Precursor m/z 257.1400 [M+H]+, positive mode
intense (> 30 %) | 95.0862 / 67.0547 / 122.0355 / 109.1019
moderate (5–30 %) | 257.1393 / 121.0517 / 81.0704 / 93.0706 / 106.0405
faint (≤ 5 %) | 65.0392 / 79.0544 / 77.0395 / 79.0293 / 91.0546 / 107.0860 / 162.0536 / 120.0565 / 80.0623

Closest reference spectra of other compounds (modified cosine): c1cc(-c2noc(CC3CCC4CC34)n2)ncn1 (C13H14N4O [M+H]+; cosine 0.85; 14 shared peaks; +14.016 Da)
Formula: C14H16N4O
Molecular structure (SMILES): c1cnc(-c2noc(CC3CC4CCC3C4)n2)cn1
Instrument: Bruker timsTOF Pro 2
CE: 40 eV
CCS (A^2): 164.2
